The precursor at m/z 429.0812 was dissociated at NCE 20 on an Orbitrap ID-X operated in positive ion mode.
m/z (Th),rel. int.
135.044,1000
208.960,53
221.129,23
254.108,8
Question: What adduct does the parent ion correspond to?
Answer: [M+H]+
Question: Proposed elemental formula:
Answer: C21H21BrN2O3
Question: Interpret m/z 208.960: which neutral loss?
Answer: C12H16N2O2
Question: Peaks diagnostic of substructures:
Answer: 135.044 = methylenedioxybenzyl or methoxybenzoyl
Question: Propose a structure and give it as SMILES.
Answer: COc1ccc(C(=O)N2CCN(C(=O)C=Cc3ccc(Br)cc3)CC2)cc1
